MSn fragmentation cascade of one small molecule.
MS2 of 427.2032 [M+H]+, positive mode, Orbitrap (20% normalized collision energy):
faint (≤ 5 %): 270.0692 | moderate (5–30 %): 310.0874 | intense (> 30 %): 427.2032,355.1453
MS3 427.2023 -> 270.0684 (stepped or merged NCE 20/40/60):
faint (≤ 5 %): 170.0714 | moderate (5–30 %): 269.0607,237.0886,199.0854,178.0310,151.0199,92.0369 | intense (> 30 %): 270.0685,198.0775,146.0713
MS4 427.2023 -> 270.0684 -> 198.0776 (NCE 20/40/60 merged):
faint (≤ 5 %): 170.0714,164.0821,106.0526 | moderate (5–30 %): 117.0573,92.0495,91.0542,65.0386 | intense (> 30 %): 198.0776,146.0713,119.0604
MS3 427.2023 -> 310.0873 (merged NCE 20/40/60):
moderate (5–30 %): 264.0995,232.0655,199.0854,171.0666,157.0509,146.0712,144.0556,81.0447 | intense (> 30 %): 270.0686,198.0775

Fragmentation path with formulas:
C20H27N8OS+ -(C6H15NO)-> C14H12N7S+
- Formula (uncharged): C20H26N8OS
- Into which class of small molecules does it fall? Organoheterocyclic compounds > Imidazopyrazines
- Give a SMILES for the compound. CCN(Cc1cc(Nc2nc(C)cn3c(-c4cn[nH]c4)cnc23)sn1)C(C)(C)CO
